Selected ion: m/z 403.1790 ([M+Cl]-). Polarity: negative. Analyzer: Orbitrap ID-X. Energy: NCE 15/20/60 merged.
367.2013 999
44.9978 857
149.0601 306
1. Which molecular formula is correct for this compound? C22H28N2O3
2. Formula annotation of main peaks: 367.2013 C22H27N2O3-, 149.0601 C9H9O2-
3. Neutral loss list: ClH (hydrogen chloride) to 367.2013
4. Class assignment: Benzoic acids and derivatives
5. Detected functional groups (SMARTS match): amide, methoxy, benzene ring
6. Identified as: Methoxyfenozide
7. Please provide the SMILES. COc1cccc(C(=O)NN(C(=O)c2cc(C)cc(C)c2)C(C)(C)C)c1C
